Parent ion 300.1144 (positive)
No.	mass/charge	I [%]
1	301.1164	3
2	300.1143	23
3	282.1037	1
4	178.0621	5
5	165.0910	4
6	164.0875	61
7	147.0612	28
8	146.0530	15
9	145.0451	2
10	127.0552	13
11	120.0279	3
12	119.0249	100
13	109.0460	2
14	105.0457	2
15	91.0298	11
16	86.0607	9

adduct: [M+H]+
formula: C16H14FN3O2
precursor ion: C16H15FN3O2+
smiles: N#Cc1cc(C(=O)N2CC(O)CC2c2ccc(F)cc2)c[nH]1
instrument: Bruker timsTOF Pro 2
collision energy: stepped 20/40/60 eV
ccs: 171.4
